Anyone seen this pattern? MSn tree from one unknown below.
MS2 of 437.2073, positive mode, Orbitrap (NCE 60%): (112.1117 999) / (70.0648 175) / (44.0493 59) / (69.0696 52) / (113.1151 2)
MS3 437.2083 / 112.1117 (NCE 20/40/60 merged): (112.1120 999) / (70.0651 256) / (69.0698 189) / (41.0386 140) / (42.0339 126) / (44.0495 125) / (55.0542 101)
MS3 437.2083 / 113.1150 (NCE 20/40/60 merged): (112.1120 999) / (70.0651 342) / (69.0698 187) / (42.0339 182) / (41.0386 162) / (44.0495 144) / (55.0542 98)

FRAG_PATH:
C25H29N2O5+, minus C18H15NO5 gives C7H14N+
1. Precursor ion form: [M+H]+
2. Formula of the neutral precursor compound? C25H28N2O5
3. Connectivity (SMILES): COc1ccc(-c2c(NC(=O)CN3CCC(C)CC3)oc3ccccc3c2=O)cc1OC
